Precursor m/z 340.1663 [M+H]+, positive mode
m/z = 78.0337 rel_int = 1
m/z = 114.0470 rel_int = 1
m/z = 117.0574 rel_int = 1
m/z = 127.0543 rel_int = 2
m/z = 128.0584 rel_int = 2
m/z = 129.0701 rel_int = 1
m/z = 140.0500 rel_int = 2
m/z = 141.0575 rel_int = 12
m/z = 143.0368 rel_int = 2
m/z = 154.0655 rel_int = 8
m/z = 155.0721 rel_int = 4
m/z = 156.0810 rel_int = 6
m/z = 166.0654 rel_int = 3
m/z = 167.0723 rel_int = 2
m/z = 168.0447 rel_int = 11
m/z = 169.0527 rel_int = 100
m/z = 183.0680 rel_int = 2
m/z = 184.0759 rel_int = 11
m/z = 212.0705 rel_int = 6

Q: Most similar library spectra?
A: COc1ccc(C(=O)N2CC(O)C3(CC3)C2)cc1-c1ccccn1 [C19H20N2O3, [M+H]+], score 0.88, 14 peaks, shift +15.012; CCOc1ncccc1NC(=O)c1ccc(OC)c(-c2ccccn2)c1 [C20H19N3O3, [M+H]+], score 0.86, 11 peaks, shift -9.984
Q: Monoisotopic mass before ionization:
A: 339.1583
Q: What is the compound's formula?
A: C19H21N3O3
Q: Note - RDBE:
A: 11
Q: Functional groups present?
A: amide, methoxy, benzene ring, pyridine, pyrrolidine
Q: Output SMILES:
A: COc1ccc(C(=O)N2CC(C)C(C(N)=O)C2)cc1-c1ccccn1
Q: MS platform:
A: Bruker timsTOF Pro 2
Q: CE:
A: 60 eV
Q: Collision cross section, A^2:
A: 178.6
